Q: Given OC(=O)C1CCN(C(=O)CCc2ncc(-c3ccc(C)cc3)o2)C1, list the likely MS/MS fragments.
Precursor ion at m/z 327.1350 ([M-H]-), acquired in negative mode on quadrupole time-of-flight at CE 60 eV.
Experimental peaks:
Ion m/z   Abundance
-------------------
82.029    31
91.055    19
114.056   91
116.052   24
119.049   10
156.080   7
158.061   16
168.081   100
186.089   9
186.093   10
CCS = 192.0
